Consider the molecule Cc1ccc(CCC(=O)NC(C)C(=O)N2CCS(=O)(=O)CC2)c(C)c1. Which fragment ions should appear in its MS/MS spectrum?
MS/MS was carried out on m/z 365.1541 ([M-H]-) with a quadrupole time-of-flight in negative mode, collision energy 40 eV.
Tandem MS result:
+++ over 30%: m/z 113.0723
++ 5 to 30%: m/z 87.0567,90.9861,176.1070,247.1450,273.1614
+ up to 5%: m/z 230.1199
CCS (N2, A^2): 185.1
